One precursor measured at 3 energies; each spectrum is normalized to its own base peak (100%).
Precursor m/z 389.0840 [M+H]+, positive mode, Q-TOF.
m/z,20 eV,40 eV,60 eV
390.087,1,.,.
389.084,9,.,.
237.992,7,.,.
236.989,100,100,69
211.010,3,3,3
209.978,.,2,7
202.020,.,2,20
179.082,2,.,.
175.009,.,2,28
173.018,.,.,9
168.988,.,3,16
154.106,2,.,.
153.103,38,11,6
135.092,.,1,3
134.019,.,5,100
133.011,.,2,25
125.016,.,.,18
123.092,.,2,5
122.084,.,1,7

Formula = C18H17ClN4O2S
Smiles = Cn1nccc1C1OCCC1C(=O)Nc1nc(-c2ccc(Cl)cc2)cs1
